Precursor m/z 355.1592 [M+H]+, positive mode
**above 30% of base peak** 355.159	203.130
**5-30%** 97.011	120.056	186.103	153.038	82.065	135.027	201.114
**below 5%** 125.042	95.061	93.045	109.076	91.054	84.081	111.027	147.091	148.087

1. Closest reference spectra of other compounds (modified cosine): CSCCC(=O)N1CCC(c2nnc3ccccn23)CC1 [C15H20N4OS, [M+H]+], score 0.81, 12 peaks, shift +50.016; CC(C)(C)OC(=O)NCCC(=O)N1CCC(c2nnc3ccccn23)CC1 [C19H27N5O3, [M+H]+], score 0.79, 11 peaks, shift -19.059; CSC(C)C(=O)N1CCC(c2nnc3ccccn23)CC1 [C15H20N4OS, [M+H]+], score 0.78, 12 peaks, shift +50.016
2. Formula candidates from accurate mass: C19H22N4OS (+1.4 ppm), C11H26N6O3S2 (+3.2 ppm), C8H22ClF3N8O2 (+3.6 ppm), C13H24F2N4O3S (-5.1 ppm), C13H27ClN4O3S (+7.6 ppm); 65 CHNOPSFCl formulas within 10 ppm
3. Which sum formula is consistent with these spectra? C19H22N4OS
4. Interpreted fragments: 203.130 C11H15N4+; 201.114 C11H13N4+; 186.103 C11H12N3+; 153.038 C8H9OS+; 135.027 C8H7S+; 120.056 C6H6N3+; 97.011 C5H5S+; 82.065 C5H8N+
5. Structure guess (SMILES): O=C(CCCc1cccs1)N1CCC(c2nnc3ccccn23)CC1
6. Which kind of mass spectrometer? Bruker timsTOF Pro 2
7. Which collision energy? stepped 20/40/60 eV
8. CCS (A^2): 176.1
